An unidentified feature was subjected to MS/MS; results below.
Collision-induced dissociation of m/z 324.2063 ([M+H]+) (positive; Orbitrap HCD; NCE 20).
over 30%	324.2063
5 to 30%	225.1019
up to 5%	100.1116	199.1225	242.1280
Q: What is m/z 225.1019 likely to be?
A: C14H13N2O+
Q: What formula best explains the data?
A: C20H25N3O
Q: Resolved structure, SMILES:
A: O=C(Nc1cccc(CCc2ccccn2)c1)NC1CCCCC1
